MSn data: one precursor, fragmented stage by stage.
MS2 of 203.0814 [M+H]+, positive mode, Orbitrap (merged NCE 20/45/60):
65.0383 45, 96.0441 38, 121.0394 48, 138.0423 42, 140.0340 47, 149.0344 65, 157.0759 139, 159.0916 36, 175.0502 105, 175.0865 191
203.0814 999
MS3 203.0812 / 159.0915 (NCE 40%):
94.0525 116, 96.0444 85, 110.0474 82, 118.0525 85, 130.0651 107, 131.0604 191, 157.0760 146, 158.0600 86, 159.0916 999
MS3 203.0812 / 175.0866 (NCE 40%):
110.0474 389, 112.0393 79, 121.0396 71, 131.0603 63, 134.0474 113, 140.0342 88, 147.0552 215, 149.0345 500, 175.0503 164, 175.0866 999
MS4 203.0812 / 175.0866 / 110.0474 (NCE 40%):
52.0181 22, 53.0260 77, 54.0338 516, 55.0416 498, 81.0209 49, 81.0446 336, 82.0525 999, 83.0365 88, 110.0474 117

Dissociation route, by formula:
C11H11N2O2+, minus CO2 gives C10H11N2+
C11H11N2O2+, minus CO gives C10H11N2O+
FORMULA	C11H10N2O2
SMILES	O=C(O)c1ccc2nc(C3CC3)cn2c1
